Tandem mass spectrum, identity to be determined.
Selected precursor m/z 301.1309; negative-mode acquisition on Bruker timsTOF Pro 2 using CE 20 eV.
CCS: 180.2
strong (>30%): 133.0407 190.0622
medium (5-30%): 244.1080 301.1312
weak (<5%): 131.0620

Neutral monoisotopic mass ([M-H]-): 301.1309 + 1.0073 = 302.1382 Da
34 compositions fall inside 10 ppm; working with C15H18N4O3 (+0.9 ppm; RDBE 9).
Fragment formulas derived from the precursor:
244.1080 C13H14N3O2-, loss of C2H3NO
190.0622 C9H8N3O2-, loss of C6H9NO
133.0407 C7H5N2O-, loss of C8H12N2O2
131.0620 C8H7N2-, loss of C7H10N2O3
Our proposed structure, CNC(=O)Nc1cccc(NC(=O)c2cc(C(C)C)no2)c1, matches the formula C15H18N4O3.
